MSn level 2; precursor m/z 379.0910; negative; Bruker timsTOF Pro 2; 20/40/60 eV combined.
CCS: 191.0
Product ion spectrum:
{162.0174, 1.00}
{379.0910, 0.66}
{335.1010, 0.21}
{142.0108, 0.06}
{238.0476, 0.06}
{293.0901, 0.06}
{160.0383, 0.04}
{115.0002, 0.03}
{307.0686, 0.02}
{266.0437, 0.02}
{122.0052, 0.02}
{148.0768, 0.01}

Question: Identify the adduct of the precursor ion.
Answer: [M-H]-
Question: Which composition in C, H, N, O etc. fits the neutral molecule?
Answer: C18H15F3N2O4
Question: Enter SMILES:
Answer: O=C(O)C1CCCN1C(=O)c1ccc(Oc2ccc(C(F)(F)F)cn2)cc1
